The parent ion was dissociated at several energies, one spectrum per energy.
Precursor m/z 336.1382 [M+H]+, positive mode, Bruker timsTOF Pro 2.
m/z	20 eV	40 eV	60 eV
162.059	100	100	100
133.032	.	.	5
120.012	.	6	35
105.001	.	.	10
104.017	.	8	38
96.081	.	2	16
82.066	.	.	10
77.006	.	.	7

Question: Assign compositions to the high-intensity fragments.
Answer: 162.059 C6H12NO2S+; 120.012 C3H6NO2S+; 105.001 C3H5O2S+; 104.017 C3H6NOS+; 96.081 C6H10N+
Question: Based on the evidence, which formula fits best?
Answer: C16H21N3O3S
Question: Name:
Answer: 3-methyl-4-{[3-(2-phenylethyl)-1,2,4-oxadiazol-5-yl]methyl}-1lambda6-thiomorpholine-1,1-dione
Question: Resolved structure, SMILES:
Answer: CC1CS(=O)(=O)CCN1Cc1nc(CCc2ccccc2)no1
